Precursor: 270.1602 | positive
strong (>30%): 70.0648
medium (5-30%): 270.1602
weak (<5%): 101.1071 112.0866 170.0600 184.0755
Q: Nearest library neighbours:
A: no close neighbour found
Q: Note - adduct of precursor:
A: [M+H]+
Q: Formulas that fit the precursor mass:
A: C16H19N3O (+0.4 ppm), C8H21ClFN7 (-0.7 ppm), C8H23N5O3S (+2.8 ppm); 4 CHNOPSFCl formulas within 5 ppm
Q: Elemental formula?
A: C16H19N3O
Q: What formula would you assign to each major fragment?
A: 70.0648 C4H8N+
Q: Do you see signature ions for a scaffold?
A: 70.0648 = pyrrolinium (proline/pyrrolidine immonium)
Q: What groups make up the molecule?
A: secondary amine; benzene ring; pyrrolidine
Q: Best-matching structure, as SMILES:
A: c1ccc2c(c1)CCC2Cc1nc(C2CCCN2)no1
Q: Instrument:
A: Orbitrap ID-X
Q: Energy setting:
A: NCE 20
